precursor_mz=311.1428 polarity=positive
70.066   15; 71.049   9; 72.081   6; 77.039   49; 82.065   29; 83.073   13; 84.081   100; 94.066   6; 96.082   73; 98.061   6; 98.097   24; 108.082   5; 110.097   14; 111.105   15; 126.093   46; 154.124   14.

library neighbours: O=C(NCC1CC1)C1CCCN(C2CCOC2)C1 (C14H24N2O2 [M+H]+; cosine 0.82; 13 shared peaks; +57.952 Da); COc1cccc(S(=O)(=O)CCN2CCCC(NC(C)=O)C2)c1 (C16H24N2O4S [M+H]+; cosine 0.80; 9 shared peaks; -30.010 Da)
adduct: [M+H]+
neutral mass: 310.1351
formula: C15H22N2O3S
fragments: 96.082 C6H10N+, 84.081 C5H10N+, 77.039 C6H5+
diagnostic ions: 84.081 = tetrahydropyridinium (piperidine type); 77.039 = phenyl
smiles: O=S(=O)(NC1CCCN(C2CCOC2)C1)c1ccccc1
instrument: Bruker timsTOF Pro 2
collision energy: 60 eV
ccs: 173.4
